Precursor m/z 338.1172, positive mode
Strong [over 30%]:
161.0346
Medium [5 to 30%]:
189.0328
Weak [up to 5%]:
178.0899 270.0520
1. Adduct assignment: [M+H]+
2. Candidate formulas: C15H19N3O4S (+0.9 ppm), C23H15NO2 (-1.1 ppm), C15H17ClFN5O (-1.9 ppm); 38 CHNOPSFCl formulas within 5 ppm
3. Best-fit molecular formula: C15H19N3O4S
4. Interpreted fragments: 161.0346 C8H5N2O2+
5. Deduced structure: c1c(C(=O)N2CCCC(S(C)(=O)=O)CC2)ccc2[nH]c(=O)[nH]c12
6. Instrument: Orbitrap ID-X
7. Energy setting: 30% (normalized)
